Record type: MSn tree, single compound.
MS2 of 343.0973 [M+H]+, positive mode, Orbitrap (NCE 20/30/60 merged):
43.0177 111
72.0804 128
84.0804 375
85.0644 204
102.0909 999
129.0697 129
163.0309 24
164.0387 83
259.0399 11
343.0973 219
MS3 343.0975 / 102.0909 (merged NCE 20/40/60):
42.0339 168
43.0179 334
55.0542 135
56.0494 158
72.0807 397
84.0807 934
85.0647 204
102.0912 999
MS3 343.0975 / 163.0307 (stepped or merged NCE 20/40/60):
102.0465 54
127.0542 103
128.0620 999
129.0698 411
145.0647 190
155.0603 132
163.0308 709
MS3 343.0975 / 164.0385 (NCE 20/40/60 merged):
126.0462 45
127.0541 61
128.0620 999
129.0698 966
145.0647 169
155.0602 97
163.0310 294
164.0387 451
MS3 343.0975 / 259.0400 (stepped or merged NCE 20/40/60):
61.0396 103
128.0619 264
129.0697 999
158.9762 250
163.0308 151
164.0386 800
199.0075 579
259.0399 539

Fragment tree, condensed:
C16H21Cl2N2O2+, minus C11H9Cl2NO gives C5H12NO+
C16H21Cl2N2O2+, minus C6H13ClN2O2 gives C10H8Cl+
C16H21Cl2N2O2+, minus C6H12ClN2O2 gives C10H9Cl+
C16H21Cl2N2O2+, minus C5H8O gives C11H13Cl2N2O+
1. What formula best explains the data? C16H20Cl2N2O2
2. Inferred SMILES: CC1OCCC1NC(=O)NC1CC(c2ccc(Cl)c(Cl)c2)C1
